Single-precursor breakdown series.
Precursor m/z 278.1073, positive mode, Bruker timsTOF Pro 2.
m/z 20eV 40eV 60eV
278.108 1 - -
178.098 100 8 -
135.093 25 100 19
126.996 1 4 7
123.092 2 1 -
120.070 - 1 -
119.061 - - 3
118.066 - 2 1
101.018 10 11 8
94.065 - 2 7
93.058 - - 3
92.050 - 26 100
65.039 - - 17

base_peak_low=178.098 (C9H12N3O+); base_peak_high=92.050 (C6H6N+)
Adduct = [M+H]+
Fragments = 178.098 C9H12N3O+; 135.093 C8H11N2+; 101.018 C3H5N2S+; 92.050 C6H6N+
Formula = C12H15N5OS
Smiles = CN(C)c1ncccc1CNC(=O)Nc1nccs1
